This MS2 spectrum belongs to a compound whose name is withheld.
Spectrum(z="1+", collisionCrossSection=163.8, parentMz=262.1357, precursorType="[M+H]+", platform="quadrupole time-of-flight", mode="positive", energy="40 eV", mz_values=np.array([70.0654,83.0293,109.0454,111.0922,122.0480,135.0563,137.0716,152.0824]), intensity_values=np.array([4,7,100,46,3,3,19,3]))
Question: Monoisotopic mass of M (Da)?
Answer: 261.1277
Question: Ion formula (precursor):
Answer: C14H17FN3O+
Question: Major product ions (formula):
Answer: 137.0716 C7H9N2O+; 111.0922 C6H11N2+; 109.0454 C7H6F+
Question: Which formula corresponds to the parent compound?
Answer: C14H16FN3O
Question: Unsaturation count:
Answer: 8
Question: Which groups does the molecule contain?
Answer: amide, benzene ring, pyrazole, aryl fluoride
Question: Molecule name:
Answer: N-[(2-fluorophenyl)methyl]-1,3,5-trimethyl-1H-pyrazole-4-carboxamide
Question: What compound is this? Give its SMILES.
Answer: Cc1nn(C)c(C)c1C(=O)NCc1ccccc1F
